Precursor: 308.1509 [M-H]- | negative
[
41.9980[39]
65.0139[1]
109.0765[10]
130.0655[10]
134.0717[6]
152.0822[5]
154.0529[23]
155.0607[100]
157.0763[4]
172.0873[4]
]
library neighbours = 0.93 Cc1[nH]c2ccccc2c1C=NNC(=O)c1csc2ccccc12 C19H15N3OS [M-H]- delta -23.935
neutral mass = 309.1590
candidate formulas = C16H23NO5 (+1.8 ppm), C9H20F5N5O (-2.0 ppm), C14H25F2NO2S (+2.5 ppm), C17H19N5O (-2.5 ppm), C11H24ClN5O3 (+4.6 ppm); 11 CHNOPSFCl formulas within 5 ppm
formula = C17H19N5O
diagnostic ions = 41.9980 = cyanate
rdbe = 11
smiles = Cc1[nH]c2ccccc2c1C=NNC(=O)c1cc(C(C)C)[nH]n1
instrument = Orbitrap ID-X
collision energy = NCE 60
